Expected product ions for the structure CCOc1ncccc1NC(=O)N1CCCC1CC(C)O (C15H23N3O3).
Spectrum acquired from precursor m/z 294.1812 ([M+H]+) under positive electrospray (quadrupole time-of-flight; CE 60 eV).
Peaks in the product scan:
less abundant (5–30 %): m/z 109.040 [C5H5N2O+], 70.066 [C4H8N+], 111.056 [C5H7N2O+]
abundant (> 30 %): m/z 137.035 [C6H5N2O2+], 119.025 [C6H3N2O+], 91.030 [C5H3N2+], 81.045 [C4H5N2+], 93.046 [C5H5N2+]
